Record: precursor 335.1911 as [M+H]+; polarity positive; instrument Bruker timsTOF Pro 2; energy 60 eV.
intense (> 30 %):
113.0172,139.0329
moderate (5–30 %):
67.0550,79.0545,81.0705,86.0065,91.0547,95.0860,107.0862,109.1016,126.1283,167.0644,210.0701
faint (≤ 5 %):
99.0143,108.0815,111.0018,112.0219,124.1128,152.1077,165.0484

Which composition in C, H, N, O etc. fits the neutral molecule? C17H26N4OS. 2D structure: O=C(NC1CCN(c2nccs2)CC1)N1CC2CCCCC2C1.
